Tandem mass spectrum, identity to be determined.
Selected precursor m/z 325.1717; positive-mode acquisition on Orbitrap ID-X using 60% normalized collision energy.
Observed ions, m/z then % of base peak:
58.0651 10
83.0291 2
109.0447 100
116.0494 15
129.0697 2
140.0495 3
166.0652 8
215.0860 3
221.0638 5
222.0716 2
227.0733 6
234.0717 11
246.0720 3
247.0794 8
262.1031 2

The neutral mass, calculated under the [M+H]+ assumption, is 325.1717 - 1.0073 = 324.1644 Da.
Of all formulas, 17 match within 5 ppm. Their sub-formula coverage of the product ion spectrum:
C17H22F2N2O2 -1.6 ppm, 72%
C20H21FN2O +1.9 ppm, 81%
C10H19F3N8O +3.2 ppm, 69%
C10H22F2N8S -3.7 ppm, 68%
Assigned: C20H21FN2O; ppm error +1.9; rings + double bonds 11.
Sub-formulas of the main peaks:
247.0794 C17H10FN+, loss of C3H12NO
234.0717 C16H9FN+, loss of C4H13NO
227.0733 C17H9N+, loss of C3H13FNO
166.0652 C12H8N+, loss of C8H14FNO
116.0494 C8H6N+, loss of C12H16FNO
109.0447 C7H6F+, loss of C13H16N2O; fluorobenzyl
58.0651 C3H8N+, loss of C17H14FNO; dimethyliminium
Matched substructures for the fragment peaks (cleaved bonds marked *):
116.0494 *Cc1cc(C#N)ccc1*
58.0651 *CN(C)C
Final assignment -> Escitalopram, C20H21FN2O, c12cc(C#N)ccc1C(CCCN(C)C)(c1ccc(F)cc1)OC2
